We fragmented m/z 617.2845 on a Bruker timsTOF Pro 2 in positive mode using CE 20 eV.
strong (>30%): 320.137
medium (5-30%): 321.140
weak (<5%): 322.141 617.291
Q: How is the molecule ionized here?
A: [2M+Na]+
Q: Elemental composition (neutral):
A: C17H19N3O2
